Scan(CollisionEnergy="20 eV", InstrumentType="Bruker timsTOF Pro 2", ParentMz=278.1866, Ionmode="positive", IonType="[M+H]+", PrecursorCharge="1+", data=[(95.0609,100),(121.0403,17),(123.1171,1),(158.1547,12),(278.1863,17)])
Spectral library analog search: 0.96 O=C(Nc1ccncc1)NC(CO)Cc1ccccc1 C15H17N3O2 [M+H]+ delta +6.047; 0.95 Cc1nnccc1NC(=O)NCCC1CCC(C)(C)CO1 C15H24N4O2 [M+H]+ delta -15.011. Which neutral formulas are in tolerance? C15H23N3O2 (+1.1 ppm), C8H23N9S (-1.4 ppm), C8H20FN9O (+6.6 ppm); 8 CHNOPSFCl formulas within 10 ppm. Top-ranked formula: C15H23N3O2. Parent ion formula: C15H24N3O2+. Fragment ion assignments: 158.1547 C9H20NO+, 121.0403 C6H5N2O+, 95.0609 C5H7N2+. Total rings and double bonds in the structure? 6. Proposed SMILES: CC(CO)(NC(=O)Nc1ccncc1)C1CCCCC1. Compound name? 1-(2-cyclohexyl-1-hydroxypropan-2-yl)-3-(pyridin-4-yl)urea.
